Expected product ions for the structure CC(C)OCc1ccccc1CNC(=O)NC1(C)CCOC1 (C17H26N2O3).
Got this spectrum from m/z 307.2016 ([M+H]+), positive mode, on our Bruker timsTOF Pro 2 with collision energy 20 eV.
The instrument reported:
strong (>30%): 120.081 [C8H10N+] 247.145 [C14H19N2O2+]
medium (5-30%): 102.092 [C5H12NO+] 163.087 [C9H11N2O+] 164.071 [C9H10NO2+] 180.139 [C11H18NO+] 307.202 [C17H27N2O3+]
weak (<5%): 85.065 [C5H9O+] 121.065 [C8H9O+] 146.061 [C9H8NO+]
CCS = 171.8
